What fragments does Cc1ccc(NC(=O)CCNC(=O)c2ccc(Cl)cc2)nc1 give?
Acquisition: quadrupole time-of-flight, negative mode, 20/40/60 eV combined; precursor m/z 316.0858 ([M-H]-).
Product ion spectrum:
107.062=82 [C6H7N2-], 154.007=100 [C7H5ClNO-], 161.072=92 [C9H9N2O-], 316.086=18 [C16H15ClN3O2-]
Ion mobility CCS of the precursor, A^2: 175.4
